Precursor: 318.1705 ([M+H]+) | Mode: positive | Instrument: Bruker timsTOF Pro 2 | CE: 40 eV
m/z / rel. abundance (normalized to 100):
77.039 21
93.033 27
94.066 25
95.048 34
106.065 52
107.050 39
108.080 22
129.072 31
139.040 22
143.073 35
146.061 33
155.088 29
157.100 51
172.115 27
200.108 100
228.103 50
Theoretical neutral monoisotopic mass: 317.1627
Formula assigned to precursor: C18H24NO4+
Annotated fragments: 228.103 C14H14NO2+, 200.108 C13H14NO+, 143.073 C10H9N+, 107.050 C7H7O+, 106.065 C7H8N+
Which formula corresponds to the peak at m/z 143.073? C10H9N+
Name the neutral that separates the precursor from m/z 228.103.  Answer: C4H10O2
Which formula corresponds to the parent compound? C18H23NO4
Double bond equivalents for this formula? 8
What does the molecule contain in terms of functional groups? carboxylic acid; amide; benzene ring
Q: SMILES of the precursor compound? O=C(O)C1CCC(C(=O)Nc2cccc(COCC3CC3)c2)C1
